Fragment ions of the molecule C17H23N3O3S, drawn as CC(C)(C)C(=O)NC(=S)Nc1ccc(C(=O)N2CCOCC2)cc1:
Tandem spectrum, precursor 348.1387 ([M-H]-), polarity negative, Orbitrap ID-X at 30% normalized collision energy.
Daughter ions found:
strong (>30%): 100.0764 [C5H10NO-]
medium (5-30%): 205.0981 [C11H13N2O2-] 230.0937 289.1568
weak (<5%): 57.9751 [CNS-]
